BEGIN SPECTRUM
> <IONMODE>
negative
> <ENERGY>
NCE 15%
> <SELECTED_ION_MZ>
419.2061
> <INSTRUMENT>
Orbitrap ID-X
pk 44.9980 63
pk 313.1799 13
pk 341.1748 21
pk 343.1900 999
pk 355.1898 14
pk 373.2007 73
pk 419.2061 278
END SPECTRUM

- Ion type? [M+HCOO]-
- Neutral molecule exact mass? 374.2093
- Molecular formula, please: C22H30O5
- Determine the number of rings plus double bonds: 8
- Into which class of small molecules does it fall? Hydroxysteroids
- Enter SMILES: CC1CC2C(C(O)CC3(C)C2CCC3(O)C(=O)CO)C2(C)C=CC(=O)C=C12
- Which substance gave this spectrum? methylprednisolone
